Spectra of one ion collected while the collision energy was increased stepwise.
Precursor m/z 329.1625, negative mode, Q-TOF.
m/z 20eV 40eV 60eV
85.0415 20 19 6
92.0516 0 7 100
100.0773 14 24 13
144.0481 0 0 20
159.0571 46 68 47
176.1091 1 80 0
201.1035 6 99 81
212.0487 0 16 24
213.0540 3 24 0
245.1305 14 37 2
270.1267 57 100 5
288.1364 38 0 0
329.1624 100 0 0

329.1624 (C17H21N4O3-) rules the low-energy spectrum, and 92.0516 (C6H6N-) rules the high-energy one.
Question: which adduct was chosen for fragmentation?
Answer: [M-H]-
Question: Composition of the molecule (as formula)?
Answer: C17H22N4O3
Question: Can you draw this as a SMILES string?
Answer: Cc1noc(C(C)NC(=O)c2ccccc2NC(=O)C(C)(C)C)n1
